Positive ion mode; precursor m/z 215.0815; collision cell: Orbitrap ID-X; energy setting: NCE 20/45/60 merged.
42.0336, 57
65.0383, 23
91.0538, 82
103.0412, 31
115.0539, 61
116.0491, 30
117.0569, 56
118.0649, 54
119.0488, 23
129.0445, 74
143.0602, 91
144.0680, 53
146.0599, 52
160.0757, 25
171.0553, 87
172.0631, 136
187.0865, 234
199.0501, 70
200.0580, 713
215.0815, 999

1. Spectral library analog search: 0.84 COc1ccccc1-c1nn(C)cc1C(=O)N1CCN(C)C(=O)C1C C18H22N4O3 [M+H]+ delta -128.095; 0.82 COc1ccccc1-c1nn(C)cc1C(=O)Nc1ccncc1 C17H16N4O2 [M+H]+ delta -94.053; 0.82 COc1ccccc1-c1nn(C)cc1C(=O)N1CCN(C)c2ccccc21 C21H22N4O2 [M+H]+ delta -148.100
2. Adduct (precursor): [M+H-H2O]+
3. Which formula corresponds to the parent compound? C12H12N2O3
4. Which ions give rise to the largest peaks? 200.0580 C11H8N2O2+, 199.0501 C11H7N2O2+, 187.0865 C11H11N2O+, 172.0631 C10H8N2O+, 171.0553 C10H7N2O+, 144.0680 C9H8N2+, 143.0602 C9H7N2+, 91.0538 C7H7+
5. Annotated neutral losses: CH3 (a methyl radical) to 200.0580; CO (carbon monoxide) to 187.0865
6. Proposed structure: COc1ccccc1-c1nn(C)cc1C(=O)O
